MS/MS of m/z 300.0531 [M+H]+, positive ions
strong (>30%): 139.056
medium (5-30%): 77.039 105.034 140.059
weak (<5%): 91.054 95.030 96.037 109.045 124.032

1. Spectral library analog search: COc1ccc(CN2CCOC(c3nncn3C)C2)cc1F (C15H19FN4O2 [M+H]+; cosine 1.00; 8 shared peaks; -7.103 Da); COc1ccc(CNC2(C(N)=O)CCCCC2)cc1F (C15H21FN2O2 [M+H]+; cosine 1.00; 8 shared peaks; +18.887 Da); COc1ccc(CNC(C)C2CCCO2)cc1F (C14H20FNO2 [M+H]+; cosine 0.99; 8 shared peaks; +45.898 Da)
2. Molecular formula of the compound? C13H14FNO2S2
3. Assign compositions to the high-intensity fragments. 139.056 C8H8FO+; 105.034 C7H5O+; 96.037 C6H5F+; 77.039 C6H5+
4. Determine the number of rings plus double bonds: 7
5. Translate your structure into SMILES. COc1ccc(CS(=O)Cc2csc(C)n2)cc1F
6. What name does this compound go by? 4-{[(3-fluoro-4-methoxyphenyl)methanesulfinyl]methyl}-2-methyl-1,3-thiazole
7. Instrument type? Bruker timsTOF Pro 2
8. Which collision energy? 20/40/60 eV combined
9. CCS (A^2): 156.4
